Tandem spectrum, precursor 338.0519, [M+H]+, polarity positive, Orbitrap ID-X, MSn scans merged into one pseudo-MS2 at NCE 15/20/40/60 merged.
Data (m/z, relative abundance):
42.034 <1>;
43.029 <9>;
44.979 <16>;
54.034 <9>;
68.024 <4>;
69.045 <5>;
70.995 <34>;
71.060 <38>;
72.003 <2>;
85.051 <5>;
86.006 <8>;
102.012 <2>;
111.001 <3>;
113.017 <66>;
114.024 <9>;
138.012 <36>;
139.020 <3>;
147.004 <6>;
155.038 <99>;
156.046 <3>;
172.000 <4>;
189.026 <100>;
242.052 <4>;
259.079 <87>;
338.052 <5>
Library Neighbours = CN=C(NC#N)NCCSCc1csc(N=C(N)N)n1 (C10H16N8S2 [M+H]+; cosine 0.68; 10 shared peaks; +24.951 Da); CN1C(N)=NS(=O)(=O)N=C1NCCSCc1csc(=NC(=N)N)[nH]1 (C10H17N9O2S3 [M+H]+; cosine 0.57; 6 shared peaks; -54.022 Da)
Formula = C8H15N7O2S3
Fragments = 259.079 C8H15N6S2+; 189.026 C5H9N4S2+; 155.038 C5H7N4S+
Class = Organoheterocyclic compounds > Azoles > Thiazoles
Smiles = NC(N)=Nc1nc(CSCCC(N)=NS(N)(=O)=O)cs1
Name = famotidine
